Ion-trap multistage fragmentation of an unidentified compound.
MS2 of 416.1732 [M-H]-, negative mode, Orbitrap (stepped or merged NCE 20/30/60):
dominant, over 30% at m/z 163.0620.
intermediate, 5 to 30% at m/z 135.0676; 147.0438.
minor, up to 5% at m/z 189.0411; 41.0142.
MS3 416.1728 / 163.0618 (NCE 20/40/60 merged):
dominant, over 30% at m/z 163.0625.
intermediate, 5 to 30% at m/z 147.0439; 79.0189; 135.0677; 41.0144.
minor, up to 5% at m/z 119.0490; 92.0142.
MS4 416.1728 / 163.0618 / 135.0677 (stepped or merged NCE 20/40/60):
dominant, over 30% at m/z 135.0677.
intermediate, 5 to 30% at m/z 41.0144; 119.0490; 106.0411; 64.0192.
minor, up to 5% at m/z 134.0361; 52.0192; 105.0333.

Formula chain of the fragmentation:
C23H22N5O3-, minus C16H15NO2 gives C7H7N4O-, minus CO gives C6H7N4-
FORMULA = C23H23N5O3
SMILES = COc1ccc(C(NC(=O)NCc2nc(-c3ccco3)n[nH]2)c2ccc(C)cc2)cc1
